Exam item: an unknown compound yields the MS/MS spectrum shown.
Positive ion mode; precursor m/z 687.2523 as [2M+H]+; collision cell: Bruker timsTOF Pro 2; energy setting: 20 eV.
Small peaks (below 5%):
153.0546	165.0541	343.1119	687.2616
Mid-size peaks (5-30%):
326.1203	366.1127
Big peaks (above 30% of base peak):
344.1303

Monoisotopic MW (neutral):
343.1220
Molecular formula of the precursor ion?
C38H37F2N2O8+
Top-ranked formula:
C19H18FNO4
In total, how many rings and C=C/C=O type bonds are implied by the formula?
11
Deduced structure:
COc1ccc(CNC(=O)C2CC2c2cccc(F)c2)cc1C(=O)O
Library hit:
5-({[2-(3-fluorophenyl)cyclopropyl]formamido}methyl)-2-methoxybenzoic acid
